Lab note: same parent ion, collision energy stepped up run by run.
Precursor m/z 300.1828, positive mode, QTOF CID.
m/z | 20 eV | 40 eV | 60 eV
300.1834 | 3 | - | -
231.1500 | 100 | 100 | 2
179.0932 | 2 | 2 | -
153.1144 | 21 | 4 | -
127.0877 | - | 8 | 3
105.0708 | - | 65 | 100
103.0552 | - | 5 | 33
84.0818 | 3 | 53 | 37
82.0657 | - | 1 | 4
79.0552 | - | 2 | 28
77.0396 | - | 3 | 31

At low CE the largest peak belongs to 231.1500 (C14H19N2O+); by high CE, 105.0708 (C8H9+) is largest.
adduct: [M+H]+
fragments: 231.1500 C14H19N2O+, 153.1144 C7H13N4+, 105.0708 C8H9+, 103.0552 C8H7+, 84.0818 C5H10N+, 79.0552 C6H7+, 77.0396 C6H5+
formula: C16H21N5O
smiles: c1ncn(CC2CCCN2C(=O)NCCc2ccccc2)n1
